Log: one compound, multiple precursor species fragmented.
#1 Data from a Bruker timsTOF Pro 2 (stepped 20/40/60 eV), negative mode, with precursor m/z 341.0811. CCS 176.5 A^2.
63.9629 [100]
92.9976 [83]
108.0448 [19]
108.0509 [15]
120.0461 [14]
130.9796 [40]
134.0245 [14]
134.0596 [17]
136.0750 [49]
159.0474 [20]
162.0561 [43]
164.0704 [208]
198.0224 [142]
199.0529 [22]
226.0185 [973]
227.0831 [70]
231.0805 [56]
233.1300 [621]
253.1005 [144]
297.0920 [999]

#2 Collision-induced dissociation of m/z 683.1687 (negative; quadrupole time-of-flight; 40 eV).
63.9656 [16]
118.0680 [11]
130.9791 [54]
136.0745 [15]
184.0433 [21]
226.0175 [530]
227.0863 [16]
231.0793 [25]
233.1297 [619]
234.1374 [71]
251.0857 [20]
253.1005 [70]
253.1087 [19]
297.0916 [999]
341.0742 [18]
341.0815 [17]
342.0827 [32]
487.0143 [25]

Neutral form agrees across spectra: 342.0884 from 341.0811 as [M-H]-, 342.0880 from 683.1687 as [2M-H]-.
Molecular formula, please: C14H18N2O6S
Fragment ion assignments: from the [2M-H]- precursor, 297.0916 C13H17N2O4S-, 253.1005 C12H17N2O2S-, 226.0175 C9H8NO4S-, 130.9791 C4H3O3S-
In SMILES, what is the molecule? O=C(O)c1ccc(S(=O)(=O)N2CCCC2C(=O)N2CCCC2)o1
